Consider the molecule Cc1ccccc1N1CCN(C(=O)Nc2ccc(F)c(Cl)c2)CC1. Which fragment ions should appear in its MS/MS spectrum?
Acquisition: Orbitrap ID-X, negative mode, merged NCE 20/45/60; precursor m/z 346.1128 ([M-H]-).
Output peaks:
(56.0500,2)
(144.0013,5)
(169.9804,5)
(175.1231,57)
(346.1116,100)
